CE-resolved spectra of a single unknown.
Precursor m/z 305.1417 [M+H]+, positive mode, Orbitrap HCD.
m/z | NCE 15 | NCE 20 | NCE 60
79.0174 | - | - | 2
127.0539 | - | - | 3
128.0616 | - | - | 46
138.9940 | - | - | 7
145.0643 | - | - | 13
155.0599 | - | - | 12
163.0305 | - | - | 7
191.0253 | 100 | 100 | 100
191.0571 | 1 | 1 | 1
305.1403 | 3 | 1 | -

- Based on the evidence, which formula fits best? C17H21ClN2O
- Propose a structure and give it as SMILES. Clc1cccc(-c2ccc(CNCC3CCNCC3)o2)c1
- What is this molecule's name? 1-[5-(3-chlorophenyl)furan-2-yl]-N-(piperidin-4-ylmethyl)methanamine
